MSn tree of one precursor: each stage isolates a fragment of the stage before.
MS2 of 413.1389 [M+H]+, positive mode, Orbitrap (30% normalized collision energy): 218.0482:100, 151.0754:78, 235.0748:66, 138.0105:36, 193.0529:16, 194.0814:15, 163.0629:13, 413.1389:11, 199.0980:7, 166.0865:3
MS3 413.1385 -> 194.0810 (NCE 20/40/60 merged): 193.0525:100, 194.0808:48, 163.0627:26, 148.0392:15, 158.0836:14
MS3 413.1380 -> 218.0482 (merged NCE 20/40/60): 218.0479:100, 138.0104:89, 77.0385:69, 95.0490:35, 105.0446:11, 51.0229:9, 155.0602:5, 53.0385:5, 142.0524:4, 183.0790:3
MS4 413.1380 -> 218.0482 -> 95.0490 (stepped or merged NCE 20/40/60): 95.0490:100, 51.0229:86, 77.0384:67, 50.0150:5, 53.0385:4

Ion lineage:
C21H22ClN4O3+ -(C11H10ClN3)-> C10H12NO3+
C21H22ClN4O3+ -(C10H13NO3)-> C11H9ClN3+
{"formula": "C21H21ClN4O3", "smiles": "COc1ccc(CC(=O)NN=Cc2c(C)nn(-c3ccccc3)c2Cl)cc1OC"}
